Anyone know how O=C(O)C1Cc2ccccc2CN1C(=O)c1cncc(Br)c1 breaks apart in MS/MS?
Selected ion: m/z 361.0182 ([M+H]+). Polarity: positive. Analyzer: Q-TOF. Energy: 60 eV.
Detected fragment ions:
130.0660:100 185.9566:79 157.9607:68 155.9443:47 79.0428:34 130.9492:14 142.0661:9 166.0636:7 192.0825:7 167.0752:7 165.0732:7 132.0831:6 183.9397:6 78.0345:6 191.0734:6 105.0701:5 182.0983:5
Collision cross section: 179.0
